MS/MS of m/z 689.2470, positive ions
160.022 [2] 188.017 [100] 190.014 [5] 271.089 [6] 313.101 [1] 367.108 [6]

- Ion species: [2M+H]+
- Molecular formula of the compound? C18H20N2O3S
- What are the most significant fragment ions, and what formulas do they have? 188.017 C10H6NOS+
- Inferred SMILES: c1scnc1-c1ccc(C(=O)N2CCCCC2CC(=O)OC)cc1
- Which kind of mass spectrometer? Bruker timsTOF Pro 2
- CE: 60 eV
- CCS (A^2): 260.5
